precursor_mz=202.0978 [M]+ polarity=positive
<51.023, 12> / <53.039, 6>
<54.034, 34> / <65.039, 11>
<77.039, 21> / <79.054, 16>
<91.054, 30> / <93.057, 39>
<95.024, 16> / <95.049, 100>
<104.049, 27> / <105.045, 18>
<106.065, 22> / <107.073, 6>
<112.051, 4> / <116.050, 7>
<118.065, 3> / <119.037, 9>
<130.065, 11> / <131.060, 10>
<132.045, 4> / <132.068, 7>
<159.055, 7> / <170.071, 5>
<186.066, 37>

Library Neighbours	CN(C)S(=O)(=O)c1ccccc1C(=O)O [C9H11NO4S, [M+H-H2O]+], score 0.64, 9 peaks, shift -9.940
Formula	C11H12N3O+
Fragments	186.066 C10H8N3O+, 170.071 C10H8N3+, 112.051 C4H6N3O+, 95.024 C4H3N2O+, 79.054 C6H7+, 77.039 C6H5+
Class	Organoheterocyclic compounds > Diazines > Pyridazines and derivatives
Smiles	COc1cc(N)cn[n+]1-c1ccccc1
Name	amezinium
Instrument	Orbitrap ID-X
Collision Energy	NCE 60
